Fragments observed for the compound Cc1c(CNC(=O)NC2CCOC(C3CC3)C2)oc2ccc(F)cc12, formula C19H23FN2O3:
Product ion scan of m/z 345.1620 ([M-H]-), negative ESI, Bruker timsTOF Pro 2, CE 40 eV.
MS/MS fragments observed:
# M, 5-30%
176.054 / 161.042 [C10H6FO-] / 135.027 [C8H4FO-]
# S, >30%
178.070 / 151.055
